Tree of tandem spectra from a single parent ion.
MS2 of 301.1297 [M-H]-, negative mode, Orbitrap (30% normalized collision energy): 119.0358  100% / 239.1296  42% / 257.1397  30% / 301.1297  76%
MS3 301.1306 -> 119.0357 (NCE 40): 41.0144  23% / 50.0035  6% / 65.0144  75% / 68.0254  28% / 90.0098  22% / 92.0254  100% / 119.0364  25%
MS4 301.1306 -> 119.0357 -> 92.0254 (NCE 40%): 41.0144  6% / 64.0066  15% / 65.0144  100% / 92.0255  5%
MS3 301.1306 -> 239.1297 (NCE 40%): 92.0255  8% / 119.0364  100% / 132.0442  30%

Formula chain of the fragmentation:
C15H17N4O3- -(C10H14O3)-> C5H3N4- -(CHN)-> C4H2N3-
C15H17N4O3- -(CH2O3)-> C14H15N4-
- Neutral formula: C15H18N4O3
- Inferred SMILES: c1ncnc(N2CCC(C3CCC(C(=O)O)O3)CC2)c1C#N
